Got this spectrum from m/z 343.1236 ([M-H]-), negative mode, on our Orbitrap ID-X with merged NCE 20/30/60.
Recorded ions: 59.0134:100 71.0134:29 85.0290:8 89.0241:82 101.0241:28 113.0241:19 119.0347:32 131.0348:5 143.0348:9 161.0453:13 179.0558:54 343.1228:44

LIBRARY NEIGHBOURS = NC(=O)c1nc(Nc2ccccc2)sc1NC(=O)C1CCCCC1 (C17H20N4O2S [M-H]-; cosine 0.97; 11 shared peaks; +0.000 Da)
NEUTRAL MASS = 344.1319
FORMULA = C12H24O11
FRAGMENTS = 179.0558 C6H11O6-; 89.0241 C3H5O3-; 59.0134 C2H3O2-
DIAGNOSTIC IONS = 113.0241 = hexuronic-acid or hexose ring fragment; 59.0134 = acetate or sugar cross-ring ion
NP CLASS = Carbohydrates > Saccharides > Disaccharides
SMILES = OCC(O)C(O)C(OC1OC(CO)C(O)C(O)C1O)C(O)CO
